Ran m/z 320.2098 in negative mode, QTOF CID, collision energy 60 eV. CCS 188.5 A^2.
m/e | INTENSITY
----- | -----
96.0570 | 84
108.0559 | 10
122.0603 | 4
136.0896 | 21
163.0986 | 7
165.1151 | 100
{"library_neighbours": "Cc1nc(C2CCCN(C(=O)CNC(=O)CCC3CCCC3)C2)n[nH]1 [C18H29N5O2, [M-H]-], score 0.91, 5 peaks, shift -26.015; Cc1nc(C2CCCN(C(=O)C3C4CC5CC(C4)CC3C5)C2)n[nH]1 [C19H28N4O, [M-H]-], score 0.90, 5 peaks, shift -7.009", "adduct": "[M-H]-", "formula": "C16H27N5O2", "smiles": "C(=O)(CCC(C)C)NCC(=O)N1CCCC(c2n[nH]c(C)n2)C1"}
